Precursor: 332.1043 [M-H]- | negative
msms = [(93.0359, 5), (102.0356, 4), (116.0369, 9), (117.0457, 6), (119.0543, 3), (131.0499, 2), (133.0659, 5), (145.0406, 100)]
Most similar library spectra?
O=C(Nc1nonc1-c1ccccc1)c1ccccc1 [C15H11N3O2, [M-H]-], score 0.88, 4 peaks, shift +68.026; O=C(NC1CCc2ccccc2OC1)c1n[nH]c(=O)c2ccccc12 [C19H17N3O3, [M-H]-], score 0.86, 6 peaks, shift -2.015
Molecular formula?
C19H15N3O3
Functional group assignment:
amide, benzene ring, furan, pyrimidine
What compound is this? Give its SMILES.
o1c(CNC(=O)c2nc3ccccc3c(=O)[nH]2)c(C)c2ccccc12
MS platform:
Bruker timsTOF Pro 2
CE:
60 eV
CCS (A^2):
186.8
